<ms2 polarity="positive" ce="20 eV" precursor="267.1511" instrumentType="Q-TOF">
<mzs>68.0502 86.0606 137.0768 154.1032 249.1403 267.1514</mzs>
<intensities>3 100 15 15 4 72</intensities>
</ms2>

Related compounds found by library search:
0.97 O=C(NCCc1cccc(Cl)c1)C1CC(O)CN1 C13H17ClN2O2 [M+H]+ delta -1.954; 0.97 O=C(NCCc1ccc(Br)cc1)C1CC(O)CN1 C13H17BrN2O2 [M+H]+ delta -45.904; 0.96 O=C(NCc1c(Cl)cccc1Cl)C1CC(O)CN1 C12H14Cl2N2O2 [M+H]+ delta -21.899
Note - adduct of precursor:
[M+H]+
Formula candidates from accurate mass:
C7H19FN8S (+0.3 ppm), C14H19FN2O2 (+2.9 ppm), C9H22N4O3S (+9.6 ppm); 13 CHNOPSFCl formulas within 10 ppm
Elemental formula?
C14H19FN2O2
Which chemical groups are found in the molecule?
amide; alcohol; secondary amine; benzene ring; pyrrolidine; aryl fluoride
Elucidated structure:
Cc1cc(F)ccc1CCNC(=O)C1CC(O)CN1
